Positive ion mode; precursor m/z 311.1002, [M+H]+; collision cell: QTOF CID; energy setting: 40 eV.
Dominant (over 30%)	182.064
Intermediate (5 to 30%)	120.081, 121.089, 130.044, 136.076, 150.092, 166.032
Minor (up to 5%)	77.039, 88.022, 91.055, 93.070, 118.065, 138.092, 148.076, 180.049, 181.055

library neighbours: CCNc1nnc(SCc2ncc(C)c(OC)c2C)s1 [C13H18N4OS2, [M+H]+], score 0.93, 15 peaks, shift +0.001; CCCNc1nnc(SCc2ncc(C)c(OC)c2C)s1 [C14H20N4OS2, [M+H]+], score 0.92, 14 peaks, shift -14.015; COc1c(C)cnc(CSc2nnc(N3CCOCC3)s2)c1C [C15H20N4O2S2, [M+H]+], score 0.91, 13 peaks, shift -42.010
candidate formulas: C13H18N4OS2 (+2.3 ppm), C9H18ClF3N2O4 (+7.1 ppm), C11H9F3N8 (+8.7 ppm), C13H15FN4O2S (+9.5 ppm); 60 CHNOPSFCl formulas within 10 ppm
formula: C13H18N4OS2
groups: methoxy, thioether, pyridine
smiles: COc1c(C)cnc(CSc2nnc(N(C)C)s2)c1C
